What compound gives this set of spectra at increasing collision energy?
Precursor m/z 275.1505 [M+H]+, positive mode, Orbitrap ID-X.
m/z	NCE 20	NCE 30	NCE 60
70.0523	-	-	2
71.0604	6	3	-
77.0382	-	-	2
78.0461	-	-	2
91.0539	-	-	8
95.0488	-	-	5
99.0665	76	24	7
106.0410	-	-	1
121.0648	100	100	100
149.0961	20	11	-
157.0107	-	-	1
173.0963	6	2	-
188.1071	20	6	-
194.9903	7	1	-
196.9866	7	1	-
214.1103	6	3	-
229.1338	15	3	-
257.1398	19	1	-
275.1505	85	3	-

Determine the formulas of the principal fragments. 257.1398 C14H17N4O+, 149.0961 C10H13O+, 121.0648 C8H9O+, 99.0665 C3H7N4+. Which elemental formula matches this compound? C14H18N4O2. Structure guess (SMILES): COc1ccc(CC(C)C(=O)Nc2cn(C)nn2)cc1.
